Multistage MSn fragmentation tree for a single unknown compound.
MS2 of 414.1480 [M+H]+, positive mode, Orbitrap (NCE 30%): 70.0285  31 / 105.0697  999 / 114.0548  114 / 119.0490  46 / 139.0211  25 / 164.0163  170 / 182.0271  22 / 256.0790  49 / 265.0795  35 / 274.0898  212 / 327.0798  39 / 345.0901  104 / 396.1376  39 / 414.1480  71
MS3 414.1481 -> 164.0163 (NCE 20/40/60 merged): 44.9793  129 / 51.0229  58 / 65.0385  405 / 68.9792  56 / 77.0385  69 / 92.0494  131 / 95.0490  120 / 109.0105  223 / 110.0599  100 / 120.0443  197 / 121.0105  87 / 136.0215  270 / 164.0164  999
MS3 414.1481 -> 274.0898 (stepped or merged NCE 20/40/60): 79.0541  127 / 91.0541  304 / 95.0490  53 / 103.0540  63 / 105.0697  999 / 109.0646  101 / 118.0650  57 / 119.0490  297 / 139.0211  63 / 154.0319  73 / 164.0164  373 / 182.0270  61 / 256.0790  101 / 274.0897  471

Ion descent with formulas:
C21H24N3O4S+ -(C13H18N2O3)-> C8H6NOS+
C21H24N3O4S+ -(C6H8N2O2)-> C15H16NO2S+
- Assigned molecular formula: C21H23N3O4S
- Molecular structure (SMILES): Cc1cccc(CN2N=C(C(=O)N3CCOCC3)S(=O)(=O)c3ccc(C)cc32)c1
